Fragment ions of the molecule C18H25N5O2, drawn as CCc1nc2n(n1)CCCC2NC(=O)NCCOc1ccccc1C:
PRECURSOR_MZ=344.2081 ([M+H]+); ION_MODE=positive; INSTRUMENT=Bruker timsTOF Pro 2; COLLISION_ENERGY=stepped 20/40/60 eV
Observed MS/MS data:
Strong, >30% | 150.103 [C8H12N3+] / 167.130 [C8H15N4+]
Medium, 5-30% | 68.050 [C4H6N+] / 193.109 [C9H13N4O+] / 344.209 [C18H26N5O2+]
Weak, <5% | 83.060 [C4H7N2+]
